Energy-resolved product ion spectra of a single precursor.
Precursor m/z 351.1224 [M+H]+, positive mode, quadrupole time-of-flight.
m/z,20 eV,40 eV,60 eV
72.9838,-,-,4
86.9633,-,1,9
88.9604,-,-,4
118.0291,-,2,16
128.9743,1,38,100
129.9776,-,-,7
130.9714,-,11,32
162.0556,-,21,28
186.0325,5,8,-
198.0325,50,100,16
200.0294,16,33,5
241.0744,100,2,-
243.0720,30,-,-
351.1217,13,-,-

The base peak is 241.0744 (C11H14ClN2O2+) when the collision energy is low and 128.9743 (C5H2ClO2+) when it is high.
Fragments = 241.0744 C11H14ClN2O2+; 198.0325 C9H9ClNO2+; 162.0556 C9H8NO2+; 128.9743 C5H2ClO2+; 118.0291 C7H4NO+
Formula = C16H19ClN4O3
Name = 1-(2-chlorofuran-3-carbonyl)-4-[(5-cyclopropyl-1,2,4-oxadiazol-3-yl)methyl]-1,4-diazepane
Smiles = O=C(c1ccoc1Cl)N1CCCN(Cc2noc(C3CC3)n2)CC1
